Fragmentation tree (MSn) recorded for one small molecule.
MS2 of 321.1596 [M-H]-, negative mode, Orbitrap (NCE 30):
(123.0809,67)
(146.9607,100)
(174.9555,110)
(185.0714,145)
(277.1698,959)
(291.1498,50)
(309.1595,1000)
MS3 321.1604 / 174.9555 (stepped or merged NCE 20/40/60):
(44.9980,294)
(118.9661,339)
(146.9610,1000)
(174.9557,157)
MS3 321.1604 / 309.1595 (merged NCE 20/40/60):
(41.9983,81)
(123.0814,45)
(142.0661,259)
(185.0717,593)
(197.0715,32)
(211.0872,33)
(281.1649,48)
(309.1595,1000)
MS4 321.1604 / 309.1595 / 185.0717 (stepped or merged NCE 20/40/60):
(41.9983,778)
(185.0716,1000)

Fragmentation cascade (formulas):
C20H21N2O2-, minus C gives C19H21N2O2-
formula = C20H22N2O2
smiles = C1CCN2CCc3c4n(c5ccccc35)C(C(=O)O)=CC1(CC)C42
name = Apovincaminic acid
